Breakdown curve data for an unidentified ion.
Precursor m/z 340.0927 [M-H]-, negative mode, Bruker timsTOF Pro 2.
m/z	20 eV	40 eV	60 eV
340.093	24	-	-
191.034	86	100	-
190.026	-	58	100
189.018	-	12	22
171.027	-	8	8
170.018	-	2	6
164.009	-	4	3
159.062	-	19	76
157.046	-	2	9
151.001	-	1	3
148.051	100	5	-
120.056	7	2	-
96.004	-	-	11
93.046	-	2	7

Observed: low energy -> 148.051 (C7H6N3O-) base peak; high energy -> 190.026 (C11H7FS-) base peak.
Top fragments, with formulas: 191.034 C11H8FS-; 190.026 C11H7FS-; 189.018 C11H6FS-; 148.051 C7H6N3O-. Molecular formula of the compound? C18H16FN3OS. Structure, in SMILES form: Cc1nccc(CNC(=O)c2cc(-c3ccc(F)cc3)c(C)s2)n1.
